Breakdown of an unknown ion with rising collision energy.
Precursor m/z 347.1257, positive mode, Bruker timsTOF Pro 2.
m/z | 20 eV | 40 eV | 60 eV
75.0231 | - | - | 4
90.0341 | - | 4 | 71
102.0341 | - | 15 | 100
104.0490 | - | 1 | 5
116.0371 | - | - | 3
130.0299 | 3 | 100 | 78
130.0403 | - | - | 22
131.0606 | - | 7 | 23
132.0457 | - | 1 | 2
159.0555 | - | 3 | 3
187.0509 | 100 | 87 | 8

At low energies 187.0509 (C10H7N2O2+) dominates the spectrum; 102.0341 (C7H4N+) does so at high energies.
adduct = [M+H]+
fragments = 187.0509 C10H7N2O2+; 131.0606 C8H7N2+; 130.0299 C8H4NO+; 102.0341 C7H4N+; 90.0341 C6H4N+
formula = C18H14N6O2
smiles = Cc1noc(-c2ccccc2C(=O)Nc2cccc(-c3nnc[nH]3)c2)n1
